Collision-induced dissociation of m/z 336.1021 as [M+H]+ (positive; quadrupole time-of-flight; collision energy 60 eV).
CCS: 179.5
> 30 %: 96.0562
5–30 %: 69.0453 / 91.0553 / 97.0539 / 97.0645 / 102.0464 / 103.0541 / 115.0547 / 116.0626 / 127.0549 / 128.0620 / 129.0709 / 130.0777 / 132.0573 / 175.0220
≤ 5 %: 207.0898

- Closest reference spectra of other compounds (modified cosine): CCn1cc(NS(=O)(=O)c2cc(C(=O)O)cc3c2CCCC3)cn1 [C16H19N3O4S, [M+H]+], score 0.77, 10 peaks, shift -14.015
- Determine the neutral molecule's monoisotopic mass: 335.0940
- Formula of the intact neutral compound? C15H17N3O4S
- PRECURSOR_FORMULA: C15H18N3O4S+
- Do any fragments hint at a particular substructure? 91.0553 = benzyl/tropylium
- Can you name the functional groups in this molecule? carboxylic acid; sulfonamide; benzene ring; pyrazole
- SMILES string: Cn1cc(NS(=O)(=O)c2cc(C(=O)O)cc3c2CCCC3)cn1
